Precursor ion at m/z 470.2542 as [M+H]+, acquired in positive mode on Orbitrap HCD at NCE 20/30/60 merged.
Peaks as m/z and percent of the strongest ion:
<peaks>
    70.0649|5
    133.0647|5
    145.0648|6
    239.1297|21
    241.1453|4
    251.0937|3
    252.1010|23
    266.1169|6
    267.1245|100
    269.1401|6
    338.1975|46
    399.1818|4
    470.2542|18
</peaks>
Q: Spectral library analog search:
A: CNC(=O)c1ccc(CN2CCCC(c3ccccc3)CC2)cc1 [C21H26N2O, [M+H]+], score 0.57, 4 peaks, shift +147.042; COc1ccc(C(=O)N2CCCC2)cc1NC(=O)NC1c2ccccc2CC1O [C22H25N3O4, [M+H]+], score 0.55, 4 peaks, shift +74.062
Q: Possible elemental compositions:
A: C28H31N5O2 (-1.8 ppm), C21H36F4N3O2P (-2.6 ppm), C18H34F3N7O2S (+4.8 ppm); 55 CHNOPSFCl formulas within 5 ppm
Q: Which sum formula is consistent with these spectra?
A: C28H31N5O2
Q: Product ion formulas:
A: 399.1818 C24H23N4O2+, 338.1975 C19H24N5O+, 269.1401 C15H17N4O+, 267.1245 C15H15N4O+, 241.1453 C14H17N4+, 239.1297 C14H15N4+, 133.0647 C9H9O+, 70.0649 C4H8N+
Q: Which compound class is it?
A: Organoheterocyclic compounds / Pyrrolopyrimidines
Q: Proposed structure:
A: CC1(C)C(=O)N(C2CCc3c(O)cccc32)c2nc(Nc3cccc(CN4CCCC4)c3)ncc21
